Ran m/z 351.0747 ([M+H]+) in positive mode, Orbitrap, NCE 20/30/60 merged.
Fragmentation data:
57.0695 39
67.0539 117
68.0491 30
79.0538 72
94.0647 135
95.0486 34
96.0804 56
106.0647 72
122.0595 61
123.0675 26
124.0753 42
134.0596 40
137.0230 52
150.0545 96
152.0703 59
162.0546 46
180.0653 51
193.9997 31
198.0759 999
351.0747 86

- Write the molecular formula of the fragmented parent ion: C16H16ClN2O5+
- Major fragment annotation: 152.0703 C8H10NO2+, 150.0545 C8H8NO2+, 122.0595 C7H8NO+, 106.0647 C7H8N+, 96.0804 C6H10N+, 94.0647 C6H8N+, 79.0538 C6H7+, 67.0539 C5H7+
- Which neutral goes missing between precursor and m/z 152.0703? C8H6ClNO3
- Formula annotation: C16H15ClN2O5
- Identify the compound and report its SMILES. O=C(Nc1cc2c(cc1Cl)OCO2)c1coc(C2CCOCC2)n1
